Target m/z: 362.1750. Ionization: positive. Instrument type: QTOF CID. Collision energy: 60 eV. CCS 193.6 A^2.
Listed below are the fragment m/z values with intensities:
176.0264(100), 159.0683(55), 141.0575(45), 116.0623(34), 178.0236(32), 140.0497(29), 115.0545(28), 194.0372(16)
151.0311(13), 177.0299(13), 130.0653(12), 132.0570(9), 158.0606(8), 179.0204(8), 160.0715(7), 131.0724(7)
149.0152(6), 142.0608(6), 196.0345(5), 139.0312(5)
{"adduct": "[M+H]+", "formula": "C18H24ClN5O", "smiles": "CN(C)C(CNC(=O)N1CCc2ccc(Cl)cc2C1)c1cnn(C)c1", "name": "7-chloro-N-[2-(dimethylamino)-2-(1-methyl-1H-pyrazol-4-yl)ethyl]-1,2,3,4-tetrahydroisoquinoline-2-carboxamide"}
